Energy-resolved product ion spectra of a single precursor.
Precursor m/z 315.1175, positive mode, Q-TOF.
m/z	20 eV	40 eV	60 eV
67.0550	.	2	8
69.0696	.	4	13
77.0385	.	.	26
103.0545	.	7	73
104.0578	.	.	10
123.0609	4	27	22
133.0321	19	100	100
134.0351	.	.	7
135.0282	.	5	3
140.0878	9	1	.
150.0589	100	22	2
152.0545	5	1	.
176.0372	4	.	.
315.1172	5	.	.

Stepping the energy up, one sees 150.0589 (C5H12NO2S+) lose its lead to 133.0321 (C5H9O2S+).
Adduct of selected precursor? [M+H]+
Formula: C14H19FN2O3S
Inferred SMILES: O=C(NCCc1cccc(F)c1)NCC1CCS(=O)(=O)C1
